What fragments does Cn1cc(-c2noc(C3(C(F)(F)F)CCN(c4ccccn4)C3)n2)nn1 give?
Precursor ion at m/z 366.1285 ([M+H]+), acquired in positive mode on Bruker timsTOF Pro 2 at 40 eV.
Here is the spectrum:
```text
peak 78.0342 8
peak 107.0609 27
peak 109.0263 12
peak 119.0611 5
peak 137.0215 64
peak 146.0846 5
peak 148.0377 5
peak 175.0671 15
peak 195.0734 46
peak 212.0635 5
peak 214.0711 7
peak 215.0797 100
peak 232.0691 6
peak 242.0910 6
peak 243.0744 54
peak 270.0853 17
```
